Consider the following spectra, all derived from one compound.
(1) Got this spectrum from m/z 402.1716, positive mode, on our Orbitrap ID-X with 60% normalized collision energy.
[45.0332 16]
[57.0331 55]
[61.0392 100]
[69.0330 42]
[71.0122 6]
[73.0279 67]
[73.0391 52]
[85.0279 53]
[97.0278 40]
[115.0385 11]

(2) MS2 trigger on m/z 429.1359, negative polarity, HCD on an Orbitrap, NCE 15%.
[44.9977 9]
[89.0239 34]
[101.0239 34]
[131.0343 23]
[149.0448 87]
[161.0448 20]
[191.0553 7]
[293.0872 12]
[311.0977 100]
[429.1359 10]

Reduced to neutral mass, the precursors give 384.1378 from 402.1716 as [M+NH4]+; 384.1377 from 429.1359 as [M+HCOO]-.
Which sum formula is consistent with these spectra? C13H24N2O11. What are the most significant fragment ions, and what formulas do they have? from the [M+HCOO]- precursor, 311.0977 C11H19O10-; 149.0448 C5H9O5-; 131.0343 C5H7O4-; 101.0239 C4H5O3-; 89.0239 C3H5O3-. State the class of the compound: Organic oxygen compounds / Organooxygen compounds. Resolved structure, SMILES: C[N+]([O-])=NCOC1OC(COC2OCC(O)C(O)C2O)C(O)C(O)C1O. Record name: Macrozamin. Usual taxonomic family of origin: Zamiaceae.
